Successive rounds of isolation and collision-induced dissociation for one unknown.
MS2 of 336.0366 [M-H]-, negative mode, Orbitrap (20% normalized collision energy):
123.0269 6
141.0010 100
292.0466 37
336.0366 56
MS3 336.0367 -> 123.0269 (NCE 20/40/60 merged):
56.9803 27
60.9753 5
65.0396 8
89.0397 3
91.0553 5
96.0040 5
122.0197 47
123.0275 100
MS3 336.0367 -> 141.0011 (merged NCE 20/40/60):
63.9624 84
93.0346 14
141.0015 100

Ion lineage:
C15H14NO4S2- -(C8H7NO4S)-> C7H7S-
C15H14NO4S2- -(C9H9NO2S)-> C6H5O2S-
FORMULA	C15H15NO4S2
SMILES	N1(S(=O)(=O)c2ccc(C(=O)O)cc2)CCCC1c1ccsc1
